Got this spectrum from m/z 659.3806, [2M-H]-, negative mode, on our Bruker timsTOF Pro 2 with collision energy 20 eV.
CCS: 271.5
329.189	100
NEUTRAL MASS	330.1943
FORMULA	C19H26N2O3
FRAGMENTS	329.189 C19H25N2O3-
